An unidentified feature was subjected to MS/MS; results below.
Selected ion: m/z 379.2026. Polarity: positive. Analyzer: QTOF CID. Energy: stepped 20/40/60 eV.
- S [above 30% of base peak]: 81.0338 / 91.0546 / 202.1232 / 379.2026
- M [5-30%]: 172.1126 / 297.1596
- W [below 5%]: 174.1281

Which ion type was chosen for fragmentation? [M+H]+
Formula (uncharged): C23H26N2O3
Enter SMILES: O=C(C1CCN(Cc2ccccc2)CC1)N(Cc1ccco1)Cc1ccco1
Molecule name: 1-benzyl-N,N-bis[(furan-2-yl)methyl]piperidine-4-carboxamide
